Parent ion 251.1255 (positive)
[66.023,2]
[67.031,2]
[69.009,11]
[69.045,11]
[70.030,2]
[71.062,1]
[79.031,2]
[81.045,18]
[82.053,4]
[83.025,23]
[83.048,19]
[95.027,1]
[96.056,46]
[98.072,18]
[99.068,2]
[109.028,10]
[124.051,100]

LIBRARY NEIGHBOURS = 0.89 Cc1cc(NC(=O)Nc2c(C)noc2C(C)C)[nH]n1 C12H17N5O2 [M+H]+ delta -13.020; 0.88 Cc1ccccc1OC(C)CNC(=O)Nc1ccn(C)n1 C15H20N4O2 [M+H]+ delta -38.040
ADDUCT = [M+H]+
FORMULA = C10H14N6O2
GROUPS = urea, pyrazole
SMILES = c1cc(NC(=O)NC(C)c2nc(C)no2)n(C)n1
INSTRUMENT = Bruker timsTOF Pro 2
COLLISION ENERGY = 60 eV
CCS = 158.5
